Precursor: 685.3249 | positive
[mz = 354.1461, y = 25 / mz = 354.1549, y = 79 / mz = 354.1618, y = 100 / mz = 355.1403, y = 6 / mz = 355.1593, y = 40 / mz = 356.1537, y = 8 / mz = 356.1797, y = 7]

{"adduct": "[2M+Na]+", "formula": "C18H22FN3O2", "rdbe": "9", "instrument": "Bruker timsTOF Pro 2", "collision_energy": "20 eV", "ccs": "278.6"}
